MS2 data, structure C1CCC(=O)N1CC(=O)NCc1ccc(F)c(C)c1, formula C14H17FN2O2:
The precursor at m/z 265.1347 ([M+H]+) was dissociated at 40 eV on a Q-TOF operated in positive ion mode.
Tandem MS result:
123.0611	100 C8H8F+
103.0551	9
98.0609	32 C5H8NO+
97.0458	2 C6H6F+
77.0398	6
70.0665	3 C4H8N+
